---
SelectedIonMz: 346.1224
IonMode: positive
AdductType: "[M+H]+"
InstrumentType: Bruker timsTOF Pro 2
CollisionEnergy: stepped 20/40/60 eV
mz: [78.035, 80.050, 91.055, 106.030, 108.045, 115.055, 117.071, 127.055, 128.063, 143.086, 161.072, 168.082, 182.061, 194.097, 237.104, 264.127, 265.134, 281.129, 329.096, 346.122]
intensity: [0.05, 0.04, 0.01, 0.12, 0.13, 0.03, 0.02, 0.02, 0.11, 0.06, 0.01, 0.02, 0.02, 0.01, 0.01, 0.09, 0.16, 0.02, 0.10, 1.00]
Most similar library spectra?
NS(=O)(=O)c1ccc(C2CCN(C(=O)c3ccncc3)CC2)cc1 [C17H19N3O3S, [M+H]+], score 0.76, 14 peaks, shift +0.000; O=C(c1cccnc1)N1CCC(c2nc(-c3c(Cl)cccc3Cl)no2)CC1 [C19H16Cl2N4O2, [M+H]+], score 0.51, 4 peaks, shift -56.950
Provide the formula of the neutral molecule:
C17H19N3O3S
Annotate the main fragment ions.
265.134 C17H17N2O+; 108.045 C6H6NO+; 106.030 C6H4NO+
Canonical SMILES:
NS(=O)(=O)c1ccc(C2CCN(C(=O)c3cccnc3)CC2)cc1
